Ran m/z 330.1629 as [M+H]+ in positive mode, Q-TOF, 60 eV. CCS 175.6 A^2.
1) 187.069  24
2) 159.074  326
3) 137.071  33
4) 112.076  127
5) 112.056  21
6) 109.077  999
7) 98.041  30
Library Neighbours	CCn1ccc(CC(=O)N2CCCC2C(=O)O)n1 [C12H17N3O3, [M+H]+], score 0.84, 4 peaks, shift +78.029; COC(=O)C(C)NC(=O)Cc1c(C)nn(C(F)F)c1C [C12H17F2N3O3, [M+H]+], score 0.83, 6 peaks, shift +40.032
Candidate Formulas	C8H21F2N9OS (-0.5 ppm), C15H21F2N3O3 (+1.6 ppm), C12H26Cl2FN5 (+2.1 ppm), C12H28ClN3O3S (+5.0 ppm), C12H25F2N3O3S (-8.6 ppm); 40 CHNOPSFCl formulas within 10 ppm
Formula	C15H21F2N3O3
Smiles	COC(=O)C1CCC(NC(=O)Cc2c(C)nn(C(F)F)c2C)C1
Name	methyl 3-{2-[1-(difluoromethyl)-3,5-dimethyl-1H-pyrazol-4-yl]acetamido}cyclopentane-1-carboxylate
